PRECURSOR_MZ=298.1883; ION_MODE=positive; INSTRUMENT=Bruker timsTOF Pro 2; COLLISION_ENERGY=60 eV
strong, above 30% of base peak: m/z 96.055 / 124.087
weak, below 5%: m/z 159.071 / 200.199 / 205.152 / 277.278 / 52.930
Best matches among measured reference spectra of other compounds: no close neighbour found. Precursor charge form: [M+H]+. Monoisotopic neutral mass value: 297.1801. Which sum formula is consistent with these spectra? C13H23N5O3. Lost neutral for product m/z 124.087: C7H14N2O3. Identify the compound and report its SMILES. CCn1nc(C)c(CNC(=O)N2CCOC(COC)C2)n1.
